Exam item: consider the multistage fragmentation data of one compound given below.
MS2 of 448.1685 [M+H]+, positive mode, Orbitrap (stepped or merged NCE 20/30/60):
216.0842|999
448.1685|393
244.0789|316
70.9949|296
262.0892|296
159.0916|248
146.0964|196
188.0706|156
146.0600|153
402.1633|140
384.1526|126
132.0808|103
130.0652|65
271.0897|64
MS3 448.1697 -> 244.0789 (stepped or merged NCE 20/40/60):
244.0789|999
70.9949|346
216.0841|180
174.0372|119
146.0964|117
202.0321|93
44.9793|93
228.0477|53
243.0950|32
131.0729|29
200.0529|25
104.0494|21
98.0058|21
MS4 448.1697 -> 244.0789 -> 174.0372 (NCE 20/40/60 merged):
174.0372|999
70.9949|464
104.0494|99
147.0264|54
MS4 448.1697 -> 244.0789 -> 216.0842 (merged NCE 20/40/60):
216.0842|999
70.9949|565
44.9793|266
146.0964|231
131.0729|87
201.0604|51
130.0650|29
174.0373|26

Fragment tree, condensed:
C25H26N3O3S+ -(C11H12N2O2)-> C14H14NOS+ -(C4H6O)-> C10H8NS+
C25H26N3O3S+ -(C11H12N2O2)-> C14H14NOS+ -(CO)-> C13H14NS+
Predicted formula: C25H25N3O3S. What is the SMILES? CC(C)c1ccc(-c2nc(CC(=O)NC(Cc3c[nH]c4ccccc34)C(=O)O)cs2)cc1.
